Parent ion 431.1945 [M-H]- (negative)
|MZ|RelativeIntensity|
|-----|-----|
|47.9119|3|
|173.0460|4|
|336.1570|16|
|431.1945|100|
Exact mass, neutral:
432.2022
Candidate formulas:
C22H24N8O2 (-1.0 ppm), C12H33N8O5PS (-3.3 ppm), C19H25FN8O3 (-3.7 ppm), C20H23F3N8 (+4.6 ppm); 74 CHNOPSFCl formulas within 5 ppm
What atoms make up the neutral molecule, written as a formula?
C22H24N8O2
What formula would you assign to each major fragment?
336.1570 C17H18N7O-; 173.0460 C8H5N4O-
Report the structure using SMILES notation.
O=C(CCc1nnc2ccc(NCc3ccco3)nn12)N1CCN(c2ccccn2)CC1
Instrument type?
Orbitrap ID-X
Which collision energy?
20% (normalized)
